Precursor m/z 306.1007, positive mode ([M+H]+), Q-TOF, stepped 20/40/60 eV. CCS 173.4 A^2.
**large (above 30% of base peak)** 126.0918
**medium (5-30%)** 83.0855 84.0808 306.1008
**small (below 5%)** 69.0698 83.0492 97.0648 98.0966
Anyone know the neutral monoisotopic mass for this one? 305.0931
Proposed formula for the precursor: C15H17ClN3O2+
Interpreted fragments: 126.0918 C7H12NO+, 84.0808 C5H10N+, 83.0855 C6H11+
Annotation, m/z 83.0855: C6H11+
Interpret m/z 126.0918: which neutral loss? C8H5ClN2O
Structurally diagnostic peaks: 84.0808 = tetrahydropyridinium (piperidine type)
Proposed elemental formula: C15H16ClN3O2
Calculate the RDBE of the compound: 9
Which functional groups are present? amide; benzene ring; piperidine; aryl chloride
Give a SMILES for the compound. CC1CCN(C(=O)c2nc(-c3cccc(Cl)c3)no2)CC1
